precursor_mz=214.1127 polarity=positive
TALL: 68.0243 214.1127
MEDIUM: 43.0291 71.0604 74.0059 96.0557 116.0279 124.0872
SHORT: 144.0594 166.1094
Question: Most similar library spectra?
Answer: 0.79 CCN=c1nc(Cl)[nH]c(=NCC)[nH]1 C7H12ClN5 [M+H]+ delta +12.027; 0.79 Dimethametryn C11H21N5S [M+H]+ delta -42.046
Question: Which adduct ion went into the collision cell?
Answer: [M+H]+
Question: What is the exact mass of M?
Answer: 213.1048
Question: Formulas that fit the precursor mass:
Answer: C5H16FN5OS (-2.5 ppm), C8H15N5S (+2.8 ppm), C7H17ClFN3O (+4.7 ppm)
Question: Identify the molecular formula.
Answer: C8H15N5S
Question: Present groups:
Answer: thioether
Question: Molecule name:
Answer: Simetryn
Question: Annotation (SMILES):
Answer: CCNc1nc(NCC)nc(SC)n1
Question: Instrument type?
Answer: Orbitrap ID-X, MSn scans merged into one pseudo-MS2
Question: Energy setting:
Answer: stepped or merged NCE 20/40/45/60
